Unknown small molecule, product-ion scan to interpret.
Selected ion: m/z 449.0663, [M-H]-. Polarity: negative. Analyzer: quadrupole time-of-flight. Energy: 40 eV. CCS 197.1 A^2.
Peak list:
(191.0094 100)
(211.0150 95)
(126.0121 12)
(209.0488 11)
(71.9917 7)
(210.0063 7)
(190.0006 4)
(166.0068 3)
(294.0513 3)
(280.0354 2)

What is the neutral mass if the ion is [M-H]-? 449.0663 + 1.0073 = 450.0736 Da.
387 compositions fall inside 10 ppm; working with C20H17ClF2N4O2S (+1.5 ppm; RDBE 13).
Fragment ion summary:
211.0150 C9H5F2N2S-, loss of C11H11ClN2O2
209.0488 C10H10ClN2O-, loss of C10H6F2N2OS
166.0068 C8H5ClNO-, loss of C12H11F2N3OS
Fragment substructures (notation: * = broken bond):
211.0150 *Nc1nc(-c2cc(F)ccc2F)cs1
209.0488 *CN(C)CC(=O)Nc1ccccc1Cl
166.0068 *CC(=O)Nc1ccccc1Cl
Record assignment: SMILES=CN(CC(=O)Nc1nc(-c2cc(F)ccc2F)cs1)CC(=O)Nc1ccccc1Cl; formula=C20H17ClF2N4O2S
